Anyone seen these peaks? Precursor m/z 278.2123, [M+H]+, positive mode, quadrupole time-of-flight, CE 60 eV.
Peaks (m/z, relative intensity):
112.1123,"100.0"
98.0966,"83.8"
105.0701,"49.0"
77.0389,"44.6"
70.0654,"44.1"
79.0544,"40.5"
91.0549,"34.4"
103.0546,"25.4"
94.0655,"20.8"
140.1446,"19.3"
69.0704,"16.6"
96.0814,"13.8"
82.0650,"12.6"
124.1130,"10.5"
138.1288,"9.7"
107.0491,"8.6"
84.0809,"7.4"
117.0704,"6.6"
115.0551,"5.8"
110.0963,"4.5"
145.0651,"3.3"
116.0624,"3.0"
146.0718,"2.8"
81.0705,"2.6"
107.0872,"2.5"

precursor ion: C17H28NO2+
diagnostic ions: 77.0389 = phenyl
formula: C17H27NO2
rdbe: 5
smiles: Cc1ccc(OCC(O)CN2CCC(C)CC2)cc1C
name: 1-(3,4-dimethylphenoxy)-3-(4-methylpiperidin-1-yl)propan-2-ol
